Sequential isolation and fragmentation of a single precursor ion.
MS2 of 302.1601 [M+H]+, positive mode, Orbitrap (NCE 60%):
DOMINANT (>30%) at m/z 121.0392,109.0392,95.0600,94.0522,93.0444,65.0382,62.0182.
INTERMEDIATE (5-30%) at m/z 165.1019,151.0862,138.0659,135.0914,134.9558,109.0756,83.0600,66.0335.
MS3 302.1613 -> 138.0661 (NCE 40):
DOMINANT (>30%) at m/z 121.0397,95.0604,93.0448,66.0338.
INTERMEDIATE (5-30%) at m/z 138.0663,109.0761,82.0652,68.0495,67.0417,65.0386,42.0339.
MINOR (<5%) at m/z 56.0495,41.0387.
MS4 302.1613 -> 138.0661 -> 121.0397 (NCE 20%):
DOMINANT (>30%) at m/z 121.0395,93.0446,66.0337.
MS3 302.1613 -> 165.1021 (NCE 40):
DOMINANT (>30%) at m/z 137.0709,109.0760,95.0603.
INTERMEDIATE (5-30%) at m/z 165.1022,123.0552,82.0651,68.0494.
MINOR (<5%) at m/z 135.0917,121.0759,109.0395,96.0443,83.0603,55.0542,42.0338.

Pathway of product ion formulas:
C15H20N5O2+ -(C9H12N2O)-> C6H8N3O+ -(H3N)-> C6H5N2O+
C15H20N5O2+ -(C6H7N3O)-> C9H13N2O+
{"formula": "C15H19N5O2", "smiles": "Cc1nnccc1C(=O)NCC1(c2cnn(C)c2)CCCO1"}
